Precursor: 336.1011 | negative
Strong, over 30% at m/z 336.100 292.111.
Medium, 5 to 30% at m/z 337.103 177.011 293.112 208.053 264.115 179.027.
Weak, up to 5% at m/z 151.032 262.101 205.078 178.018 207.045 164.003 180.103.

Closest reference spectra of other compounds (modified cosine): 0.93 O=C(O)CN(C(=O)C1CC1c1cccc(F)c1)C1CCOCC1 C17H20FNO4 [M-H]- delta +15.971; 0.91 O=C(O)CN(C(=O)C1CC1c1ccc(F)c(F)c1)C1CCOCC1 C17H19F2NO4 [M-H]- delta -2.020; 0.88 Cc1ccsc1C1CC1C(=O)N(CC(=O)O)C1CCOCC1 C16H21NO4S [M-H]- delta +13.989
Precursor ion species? [M-H]-
Determine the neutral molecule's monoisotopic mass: 337.1081
Proposed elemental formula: C17H20ClNO4
Connectivity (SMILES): O=C(O)CN(C(=O)C1CC1c1cccc(Cl)c1)C1CCOCC1
Instrument: Bruker timsTOF Pro 2
CE: stepped 20/40/60 eV
Collision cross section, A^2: 193.8
